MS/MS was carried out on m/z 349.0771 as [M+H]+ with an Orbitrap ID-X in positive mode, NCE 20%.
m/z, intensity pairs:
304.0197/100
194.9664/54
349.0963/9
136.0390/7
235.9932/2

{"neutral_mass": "348.0699", "precursor_ion": "C17H18ClN2O2S+", "fragments": "304.0197 C15H11ClNO2S+, 194.9664 C9H4ClOS+, 136.0390 C7H6NO2+", "neutral_losses": "C2H7N (dimethylamine or ethylamine) to 304.0197", "formula": "C17H17ClN2O2S", "rdbe": "10", "groups": "amide; tertiary amine; benzene ring; furan; thiophene; aryl chloride", "name": "3-chloro-N-[2-(dimethylamino)-2-(2-furyl)ethyl]-1-benzothiophene-2-carboxamide", "smiles": "CN(C)C(CNC(=O)c1sc2ccccc2c1Cl)c1ccco1"}
